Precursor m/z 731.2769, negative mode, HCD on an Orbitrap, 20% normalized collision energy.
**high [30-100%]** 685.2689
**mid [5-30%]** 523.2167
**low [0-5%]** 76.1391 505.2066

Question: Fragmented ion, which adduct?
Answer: [M+HCOO]-
Question: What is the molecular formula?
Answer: C32H46O16
Question: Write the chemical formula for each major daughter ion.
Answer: 685.2689 C32H45O16-; 523.2167 C26H35O11-
Question: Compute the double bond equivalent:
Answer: 10
Question: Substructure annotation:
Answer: phenol, alcohol, methoxy, glycoside, benzene ring
Question: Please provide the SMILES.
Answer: COc1cc(CC(COC2OC(CO)C(O)C(O)C2O)C(COC2OC(CO)C(O)C(O)C2O)Cc2ccc(O)c(OC)c2)ccc1O
Question: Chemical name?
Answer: Secoisolariciresinol diglucoside
Question: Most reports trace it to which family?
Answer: Linaceae
